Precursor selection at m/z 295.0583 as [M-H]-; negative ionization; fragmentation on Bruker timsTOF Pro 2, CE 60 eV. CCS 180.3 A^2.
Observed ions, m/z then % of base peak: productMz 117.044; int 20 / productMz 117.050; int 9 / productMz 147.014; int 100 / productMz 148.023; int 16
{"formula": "C13H16N2O2S2", "smiles": "CC(C)Cc1nc(-c2ccc(S(N)(=O)=O)cc2)cs1"}
